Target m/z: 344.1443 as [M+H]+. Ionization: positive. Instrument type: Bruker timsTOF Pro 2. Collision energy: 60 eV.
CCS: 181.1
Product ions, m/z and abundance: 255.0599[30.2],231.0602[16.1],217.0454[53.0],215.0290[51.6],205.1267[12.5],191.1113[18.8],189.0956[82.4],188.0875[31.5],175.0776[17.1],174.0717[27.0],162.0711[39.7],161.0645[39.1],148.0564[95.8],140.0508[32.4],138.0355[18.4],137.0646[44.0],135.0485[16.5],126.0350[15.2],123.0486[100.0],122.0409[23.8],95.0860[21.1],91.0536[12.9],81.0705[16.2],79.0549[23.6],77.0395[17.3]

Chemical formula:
C15H22FN3O3S
Top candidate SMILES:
CNS(=O)(=O)c1ccc(N2CCCC(CC(N)=O)CC2)c(F)c1
